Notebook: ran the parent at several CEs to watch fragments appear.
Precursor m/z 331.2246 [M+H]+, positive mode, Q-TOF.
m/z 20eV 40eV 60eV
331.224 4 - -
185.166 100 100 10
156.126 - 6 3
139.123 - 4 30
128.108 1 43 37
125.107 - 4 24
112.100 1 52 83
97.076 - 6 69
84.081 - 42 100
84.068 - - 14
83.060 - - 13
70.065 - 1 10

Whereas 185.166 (C10H21N2O+) is the most intense fragment under gentle conditions, 84.081 (C5H10N+) prevails under harsh ones.
FRAGMENTS: 185.166 C10H21N2O+, 139.123 C8H15N2+, 128.108 C7H14NO+, 125.107 C7H13N2+, 112.100 C6H12N2+, 97.076 C5H9N2+, 84.081 C5H10N+, 84.068 C4H8N2+
FORMULA: C17H26N6O
SMILES: CCC(CO)N1CCN(C(C)c2nnnn2-c2ccccc2)CC1
